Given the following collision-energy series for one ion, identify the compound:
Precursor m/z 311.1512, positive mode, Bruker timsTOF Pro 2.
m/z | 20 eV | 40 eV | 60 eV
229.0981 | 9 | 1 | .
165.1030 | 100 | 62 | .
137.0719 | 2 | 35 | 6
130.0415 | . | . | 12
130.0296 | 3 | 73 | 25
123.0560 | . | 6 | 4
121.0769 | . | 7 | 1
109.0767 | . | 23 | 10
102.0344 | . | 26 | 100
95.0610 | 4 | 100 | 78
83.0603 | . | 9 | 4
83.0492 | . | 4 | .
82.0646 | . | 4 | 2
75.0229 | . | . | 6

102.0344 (C7H4N+) becomes the base peak at high energy, while 165.1030 (C9H13N2O+) holds that role at low energy.
Adduct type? [M+H]+. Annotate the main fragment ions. 165.1030 C9H13N2O+, 137.0719 C7H9N2O+, 130.0415 C7H4N3+, 130.0296 C8H4NO+, 109.0767 C6H9N2+, 102.0344 C7H4N+, 95.0610 C5H7N2+. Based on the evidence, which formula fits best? C17H18N4O2. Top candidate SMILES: Cn1cc(C2OCCCC2NC(=O)c2ccc(C#N)cc2)cn1.
